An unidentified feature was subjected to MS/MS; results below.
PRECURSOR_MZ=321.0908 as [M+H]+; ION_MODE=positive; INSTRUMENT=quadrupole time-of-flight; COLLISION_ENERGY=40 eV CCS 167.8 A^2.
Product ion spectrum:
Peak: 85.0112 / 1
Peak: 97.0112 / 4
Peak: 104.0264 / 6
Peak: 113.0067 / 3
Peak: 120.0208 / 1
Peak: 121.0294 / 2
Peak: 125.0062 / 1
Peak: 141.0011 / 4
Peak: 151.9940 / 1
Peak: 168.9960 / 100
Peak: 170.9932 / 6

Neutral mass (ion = [M+H]+): 321.0908 - 1.0073 = 320.0835 Da.
78 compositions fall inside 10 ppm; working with C15H16N2O4S (+1.4 ppm; RDBE 9).
How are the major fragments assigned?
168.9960 C7H5O3S+, loss of C8H12N2O
141.0011 C6H5O2S+, loss of C9H12N2O2
113.0067 C5H5OS+, loss of C10H12N2O3
104.0264 C7H4O+, loss of C8H13N2O3S
97.0112 C5H5S+, loss of C10H12N2O4
Which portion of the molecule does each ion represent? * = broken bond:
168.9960 *C(=O)c1ccccc1S(*)(=O)=O
141.0011 *c1ccccc1S(*)(=O)=O
104.0264 *C(=O)c1ccccc1*
Result: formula C15H16N2O4S, SMILES CC(C)S(=O)(=O)c1ccccc1C(=O)Nc1cccnc1O
